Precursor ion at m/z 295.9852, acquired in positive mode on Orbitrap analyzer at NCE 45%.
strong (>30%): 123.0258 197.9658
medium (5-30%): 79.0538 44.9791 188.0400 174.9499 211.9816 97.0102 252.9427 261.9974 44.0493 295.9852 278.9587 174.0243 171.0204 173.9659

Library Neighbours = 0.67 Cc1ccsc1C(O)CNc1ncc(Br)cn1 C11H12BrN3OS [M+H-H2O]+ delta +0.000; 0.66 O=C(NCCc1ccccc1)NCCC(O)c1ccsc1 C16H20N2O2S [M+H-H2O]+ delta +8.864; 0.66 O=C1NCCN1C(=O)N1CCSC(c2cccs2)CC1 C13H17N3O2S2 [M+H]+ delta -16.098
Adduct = [M+H-H2O]+
Formula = C11H12BrN3OS
Neutral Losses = H3N (ammonia) to 278.9587
Smiles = CC(O)(CNc1ncc(Br)cn1)c1cccs1
